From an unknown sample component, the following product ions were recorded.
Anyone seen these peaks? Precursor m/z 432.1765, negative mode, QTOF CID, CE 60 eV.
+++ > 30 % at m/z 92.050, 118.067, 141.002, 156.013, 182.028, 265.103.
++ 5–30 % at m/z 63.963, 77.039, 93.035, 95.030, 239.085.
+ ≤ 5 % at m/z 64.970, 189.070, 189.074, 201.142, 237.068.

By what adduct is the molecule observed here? [M-H]-
For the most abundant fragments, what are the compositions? 156.013 C6H6NO2S-, 141.002 C6H5O2S-, 118.067 C8H8N-
MolecularFormula: C22H28FN3O3S
Total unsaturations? 10
Proposed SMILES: CC(C(=O)N(C)Cc1cccc(F)c1)N1CCC(NS(=O)(=O)c2ccccc2)CC1
State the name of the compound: 2-(4-benzenesulfonamidopiperidin-1-yl)-N-[(3-fluorophenyl)methyl]-N-methylpropanamide
